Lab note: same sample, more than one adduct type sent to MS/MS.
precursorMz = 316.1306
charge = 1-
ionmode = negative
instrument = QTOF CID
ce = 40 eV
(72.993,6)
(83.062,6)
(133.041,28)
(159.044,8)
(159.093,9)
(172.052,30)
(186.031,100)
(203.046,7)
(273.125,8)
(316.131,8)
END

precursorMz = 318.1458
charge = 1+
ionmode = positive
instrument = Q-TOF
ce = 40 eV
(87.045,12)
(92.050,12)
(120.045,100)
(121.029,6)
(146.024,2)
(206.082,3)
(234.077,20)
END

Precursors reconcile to 317.1379 from 316.1306 as [M-H]-; 317.1385 from 318.1458 as [M+H]+.
- Best-fit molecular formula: C16H19N3O4
- Annotated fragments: from the [M-H]- precursor, 273.125 C15H17N2O3-; 186.031 C9H4N3O2-; 172.052 C9H6N3O-; 159.093 C10H11N2-; 159.044 C10H7O2-
- Enter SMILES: CC(C)c1noc(-c2ccc(NC(=O)C3COCCO3)cc2)n1
